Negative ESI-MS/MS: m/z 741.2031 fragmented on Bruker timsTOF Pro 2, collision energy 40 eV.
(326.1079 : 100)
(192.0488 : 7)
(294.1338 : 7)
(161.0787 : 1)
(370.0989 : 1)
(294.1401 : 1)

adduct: [2M-H]-
formula: C17H17N5O3S
rdbe: 12
smiles: Cc1nc2nc(SCc3ccc(C(N)=O)cc3)nn2c(C)c1CC(=O)O
